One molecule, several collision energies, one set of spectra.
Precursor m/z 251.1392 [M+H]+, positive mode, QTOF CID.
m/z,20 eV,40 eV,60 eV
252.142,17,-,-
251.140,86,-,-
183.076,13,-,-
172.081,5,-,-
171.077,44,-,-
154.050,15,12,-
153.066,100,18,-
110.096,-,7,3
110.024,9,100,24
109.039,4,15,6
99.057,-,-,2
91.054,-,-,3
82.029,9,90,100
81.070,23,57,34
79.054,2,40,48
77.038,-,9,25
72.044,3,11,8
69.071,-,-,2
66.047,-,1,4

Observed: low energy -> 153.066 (C7H9N2O2+) base peak; high energy -> 82.029 (C4H4NO+) base peak.
1. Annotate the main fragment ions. 183.076 C8H11N2O3+; 171.077 C7H11N2O3+; 154.050 C7H8NO3+; 153.066 C7H9N2O2+; 110.024 C5H4NO2+; 109.039 C5H5N2O+; 82.029 C4H4NO+; 81.070 C6H9+
2. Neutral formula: C13H18N2O3
3. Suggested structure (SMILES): Cc1cc(C(=O)N2CCOC3CCCCC32)on1
4. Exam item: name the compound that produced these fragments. 4-(3-methyl-1,2-oxazole-5-carbonyl)-octahydro-2H-1,4-benzoxazine
